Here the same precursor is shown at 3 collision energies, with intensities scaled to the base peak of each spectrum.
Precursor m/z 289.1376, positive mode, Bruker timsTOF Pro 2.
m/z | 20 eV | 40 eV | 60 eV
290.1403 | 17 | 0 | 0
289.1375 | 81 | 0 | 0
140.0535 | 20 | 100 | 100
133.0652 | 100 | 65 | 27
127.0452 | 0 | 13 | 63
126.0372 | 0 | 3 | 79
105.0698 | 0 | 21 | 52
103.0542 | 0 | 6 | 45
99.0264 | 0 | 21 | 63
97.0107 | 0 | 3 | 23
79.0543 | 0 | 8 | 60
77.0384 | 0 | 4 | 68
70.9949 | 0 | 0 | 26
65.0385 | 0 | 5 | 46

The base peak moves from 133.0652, C9H9O+, at the lowest energy to 140.0535, C7H10NS+, at the highest.
Precursor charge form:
[M+H]+
Assigned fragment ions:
140.0535 C7H10NS+, 133.0652 C9H9O+, 127.0452 C6H9NS+, 126.0372 C6H8NS+, 105.0698 C8H9+, 103.0542 C8H7+, 97.0107 C5H5S+, 79.0543 C6H7+
Elemental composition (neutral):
C16H20N2OS
Identify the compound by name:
N-[2-(2,4-dimethyl-1,3-thiazol-5-yl)ethyl]-4-ethylbenzamide
Propose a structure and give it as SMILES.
CCc1ccc(C(=O)NCCc2sc(C)nc2C)cc1
